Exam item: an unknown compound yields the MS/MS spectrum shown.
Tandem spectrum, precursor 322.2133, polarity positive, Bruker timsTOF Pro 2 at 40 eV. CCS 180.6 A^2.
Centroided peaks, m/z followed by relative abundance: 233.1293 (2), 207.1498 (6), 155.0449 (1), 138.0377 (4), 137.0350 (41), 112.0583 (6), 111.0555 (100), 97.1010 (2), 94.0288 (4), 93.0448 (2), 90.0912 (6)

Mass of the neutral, [M+H]+ basis: 322.2133 - 1.0073 = 321.2060 Da
How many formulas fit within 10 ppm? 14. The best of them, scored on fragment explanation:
C17H27N3O3 +2.4 ppm, 94%
C15H32NO4P -2.7 ppm, 91%
C15H24FN7 -5.3 ppm, 69%
C11H28N7O2P +5.6 ppm, 67%
Top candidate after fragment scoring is C17H27N3O3 at +2.4 ppm with RDBE 6.
With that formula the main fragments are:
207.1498 C12H19N2O+, loss of C5H9NO2
137.0350 C6H5N2O2+, loss of C11H23NO
111.0555 C5H7N2O+, loss of C12H21NO2
94.0288 C5H4NO+, loss of C12H24N2O2
90.0912 C4H12NO+, loss of C13H16N2O2
The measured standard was 1-[3-(cyclohexylmethoxy)pyridin-2-yl]-3-(1-hydroxybutan-2-yl)urea (C17H27N3O3), SMILES CCC(CO)NC(=O)Nc1ncccc1OCC1CCCCC1.
